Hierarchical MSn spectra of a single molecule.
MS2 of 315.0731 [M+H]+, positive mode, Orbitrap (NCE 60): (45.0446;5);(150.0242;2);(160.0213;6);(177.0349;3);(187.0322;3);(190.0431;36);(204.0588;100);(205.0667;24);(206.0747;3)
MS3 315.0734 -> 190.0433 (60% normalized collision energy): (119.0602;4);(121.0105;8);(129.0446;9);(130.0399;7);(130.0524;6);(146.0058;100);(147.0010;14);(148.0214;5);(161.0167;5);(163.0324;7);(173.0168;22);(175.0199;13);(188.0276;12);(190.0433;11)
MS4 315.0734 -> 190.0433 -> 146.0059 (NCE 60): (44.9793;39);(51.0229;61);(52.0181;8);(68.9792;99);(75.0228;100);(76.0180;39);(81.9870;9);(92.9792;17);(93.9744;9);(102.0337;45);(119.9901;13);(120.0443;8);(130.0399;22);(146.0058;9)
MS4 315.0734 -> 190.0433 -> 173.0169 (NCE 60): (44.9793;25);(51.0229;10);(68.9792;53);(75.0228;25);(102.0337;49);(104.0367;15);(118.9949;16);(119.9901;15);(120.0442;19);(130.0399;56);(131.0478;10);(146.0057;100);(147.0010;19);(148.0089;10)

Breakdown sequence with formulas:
C15H15N4S2+ -(C6H7NS)-> C9H8N3S+ -(CH4N2)-> C8H4NS+
C15H15N4S2+ -(C6H7NS)-> C9H8N3S+ -(H3N)-> C9H5N2S+
Formula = C15H14N4S2
Smiles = C(=NNc1ncnc2sc3c(c12)CCCC3)c1cccs1
